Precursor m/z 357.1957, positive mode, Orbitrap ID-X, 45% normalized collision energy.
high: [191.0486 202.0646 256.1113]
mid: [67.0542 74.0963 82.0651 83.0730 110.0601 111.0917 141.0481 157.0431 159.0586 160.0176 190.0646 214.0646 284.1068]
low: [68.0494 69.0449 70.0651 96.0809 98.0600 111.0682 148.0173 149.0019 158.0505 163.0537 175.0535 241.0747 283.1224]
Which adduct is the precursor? [M+H]+. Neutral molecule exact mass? 356.1882. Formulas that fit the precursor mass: C16H28N4O3S (+0.6 ppm), C14H30F2N4S2 (+1.2 ppm), C17H21FN8 (+3.1 ppm), C9H22F6N8 (+3.5 ppm); 25 CHNOPSFCl formulas within 5 ppm. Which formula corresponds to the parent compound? C16H28N4O3S. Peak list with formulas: 256.1113 C11H18N3O2S+; 202.0646 C7H12N3O2S+; 191.0486 C6H11N2O3S+. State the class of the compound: Piperidines / Piperidinecarboxylic acids and derivatives. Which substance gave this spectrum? N-(BUTAN-2-YL)-1-{[1-(PROPAN-2-YL)-1H-IMIDAZOL-4-YL]SULFONYL}PIPERIDINE-4-CARBOXAMIDE. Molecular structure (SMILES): CCC(C)NC(=O)C1CCN(S(=O)(=O)c2cn(C(C)C)cn2)CC1.
